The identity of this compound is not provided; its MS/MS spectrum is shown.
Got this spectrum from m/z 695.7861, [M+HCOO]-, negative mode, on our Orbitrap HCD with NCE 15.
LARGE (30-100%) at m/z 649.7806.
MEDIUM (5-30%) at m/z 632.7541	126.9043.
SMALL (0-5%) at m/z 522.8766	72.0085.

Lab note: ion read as [M+HCOO]-, so M = 695.7861 - 44.9982 = 650.7879 Da.
Allowing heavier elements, C15H12I3NO4 fits at -3.3 ppm (RDBE 9).
Identify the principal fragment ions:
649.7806 C15H11I3NO4-, loss of formic acid from the adduct (CH2O2)
632.7541 C15H8I3O4-, loss of CH5NO2
522.8766 C15H11I2NO4-, loss of CH2IO2
126.9043 I-, loss of C16H13I2NO6; iodide
72.0085 C2H2NO2-, loss of C14H11I3O4
Possible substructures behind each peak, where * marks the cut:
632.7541 *C(Cc1cc(I)c(Oc2ccc(O)c(I)c2)c(I)c1)C(=O)O
72.0085 *C(N)C(=O)O
Class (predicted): Amino acids, peptides, and analogues
Confirmed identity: liothyronine, C15H12I3NO4, NC(Cc1cc(I)c(Oc2ccc(O)c(I)c2)c(I)c1)C(=O)O
Caveat: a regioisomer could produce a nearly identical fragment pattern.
